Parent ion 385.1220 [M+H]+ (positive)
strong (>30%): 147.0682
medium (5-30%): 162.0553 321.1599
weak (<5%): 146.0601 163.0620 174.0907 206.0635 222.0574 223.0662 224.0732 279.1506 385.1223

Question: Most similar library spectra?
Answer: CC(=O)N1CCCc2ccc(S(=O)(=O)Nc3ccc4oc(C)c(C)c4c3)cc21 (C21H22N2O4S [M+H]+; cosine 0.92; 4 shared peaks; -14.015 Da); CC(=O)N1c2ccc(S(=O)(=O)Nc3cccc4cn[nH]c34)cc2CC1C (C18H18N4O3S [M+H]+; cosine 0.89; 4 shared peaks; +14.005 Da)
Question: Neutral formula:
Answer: C20H20N2O4S
Question: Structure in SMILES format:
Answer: CC(=O)N1CCCc2ccc(S(=O)(=O)Nc3ccc4occ(C)c4c3)cc21
Question: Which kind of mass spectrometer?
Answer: Bruker timsTOF Pro 2
Question: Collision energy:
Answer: 20 eV
Question: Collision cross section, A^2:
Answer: 190.0
